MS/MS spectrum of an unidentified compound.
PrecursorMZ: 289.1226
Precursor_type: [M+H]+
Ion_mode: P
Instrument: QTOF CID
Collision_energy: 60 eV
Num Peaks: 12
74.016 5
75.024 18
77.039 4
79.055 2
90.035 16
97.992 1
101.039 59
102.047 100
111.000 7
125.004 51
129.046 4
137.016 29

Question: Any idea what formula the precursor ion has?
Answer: C15H18ClN4+
Question: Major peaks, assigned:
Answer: 129.046 C8H5N2+, 111.000 C6H4Cl+, 77.039 C6H5+, 75.024 C6H3+, 74.016 C6H2+
Question: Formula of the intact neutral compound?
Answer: C15H17ClN4
Question: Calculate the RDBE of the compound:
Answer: 9
Question: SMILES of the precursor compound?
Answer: Clc1ccc(-n2ncc(CNC3CC4(CC4)C3)n2)cc1
